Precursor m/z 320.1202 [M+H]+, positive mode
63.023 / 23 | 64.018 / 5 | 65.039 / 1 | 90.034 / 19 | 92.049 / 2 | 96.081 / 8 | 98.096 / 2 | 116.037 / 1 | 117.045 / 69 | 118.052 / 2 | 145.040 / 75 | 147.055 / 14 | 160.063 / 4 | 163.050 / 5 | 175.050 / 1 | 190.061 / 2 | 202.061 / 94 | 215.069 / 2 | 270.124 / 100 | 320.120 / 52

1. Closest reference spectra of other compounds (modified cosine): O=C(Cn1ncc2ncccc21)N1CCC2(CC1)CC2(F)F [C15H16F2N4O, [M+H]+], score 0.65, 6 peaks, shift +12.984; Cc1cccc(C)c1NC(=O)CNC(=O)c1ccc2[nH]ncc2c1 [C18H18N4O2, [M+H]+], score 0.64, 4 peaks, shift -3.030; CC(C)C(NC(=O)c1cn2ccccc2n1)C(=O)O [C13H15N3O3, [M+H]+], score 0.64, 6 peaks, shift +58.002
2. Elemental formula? C16H15F2N3O2
3. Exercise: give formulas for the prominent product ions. 270.124 C15H16N3O2+, 202.061 C10H8N3O2+, 145.040 C8H5N2O+, 117.045 C7H5N2+, 63.023 C5H3+
4. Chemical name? 3-{1,1-difluoro-6-azaspiro[2.5]octane-6-carbonyl}-2,7-naphthyridin-1-ol
5. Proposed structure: C12(CCN(C(=O)c3cc4ccncc4c(=O)[nH]3)CC1)CC2(F)F
6. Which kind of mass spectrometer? Orbitrap ID-X, MSn scans merged into one pseudo-MS2
7. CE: NCE 20/40/45/60 merged
